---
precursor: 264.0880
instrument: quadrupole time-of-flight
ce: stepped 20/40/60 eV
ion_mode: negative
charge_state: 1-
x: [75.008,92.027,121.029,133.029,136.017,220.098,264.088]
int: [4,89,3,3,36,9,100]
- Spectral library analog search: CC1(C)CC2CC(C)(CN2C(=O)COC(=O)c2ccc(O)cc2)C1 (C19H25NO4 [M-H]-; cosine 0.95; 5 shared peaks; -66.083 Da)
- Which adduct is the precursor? [M-H]-
- What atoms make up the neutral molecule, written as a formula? C13H15NO5
- Proposed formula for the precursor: C13H14NO5-
- What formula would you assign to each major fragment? 220.098 C12H14NO3-; 136.017 C7H4O3-; 121.029 C7H5O2-; 92.027 C6H4O-
- Which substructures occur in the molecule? ester; amide; phenol; benzene ring; morpholine
- Which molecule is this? 2-(morpholin-4-yl)-2-oxoethyl 4-hydroxybenzoate
- Report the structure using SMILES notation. O=C(OCC(=O)N1CCOCC1)c1ccc(O)cc1
